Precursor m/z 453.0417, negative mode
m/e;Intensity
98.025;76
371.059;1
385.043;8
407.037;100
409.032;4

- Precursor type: [M+HCOO]-
- Formula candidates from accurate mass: C15H19Cl2F4O2P (-0.2 ppm), C19H15Cl2FN2O3 (-2.2 ppm), C22H9N4O3P (+5.6 ppm), C23H6F2N4O2 (-5.8 ppm); 274 CHNOPSFCl formulas within 10 ppm
- Molecular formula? C19H15Cl2FN2O3
- Annotated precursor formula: C20H16Cl2FN2O5-
- Assigned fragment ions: 407.037 C19H14Cl2FN2O3-, 98.025 C4H4NO2-
- Which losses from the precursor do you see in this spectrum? CH2O2 (formic acid from the adduct) to 407.037
- Please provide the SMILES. O=C(NCCN1C(=O)CCC1=O)c1ccc(F)cc1-c1ccc(Cl)c(Cl)c1
- MS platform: Bruker timsTOF Pro 2
- Collision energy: 20/40/60 eV combined
- Collision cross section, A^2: 198.0
